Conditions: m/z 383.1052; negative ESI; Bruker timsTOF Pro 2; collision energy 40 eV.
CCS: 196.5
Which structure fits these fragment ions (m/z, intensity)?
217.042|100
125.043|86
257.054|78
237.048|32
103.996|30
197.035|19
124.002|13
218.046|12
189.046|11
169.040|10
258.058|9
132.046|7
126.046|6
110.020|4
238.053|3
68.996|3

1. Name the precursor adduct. [M-H]-
2. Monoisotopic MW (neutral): 384.1119
3. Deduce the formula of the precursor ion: C18H18F3N2O2S-
4. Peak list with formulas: 257.054 C11H8F3N2O2-; 237.048 C11H7F2N2O2-; 217.042 C11H6FN2O2-; 189.046 C10H6FN2O-; 169.040 C10H5N2O-; 125.043 C7H9S-; 124.002 C3HF3NO-; 103.996 C3F2NO-
5. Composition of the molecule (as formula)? C18H19F3N2O2S
6. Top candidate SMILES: CCc1sc(C(=O)Nc2cc(C(=O)NCC(F)(F)F)ccc2C)cc1C
7. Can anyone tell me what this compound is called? 5-ethyl-4-methyl-N-{2-methyl-5-[(2,2,2-trifluoroethyl)carbamoyl]phenyl}thiophene-2-carboxamide
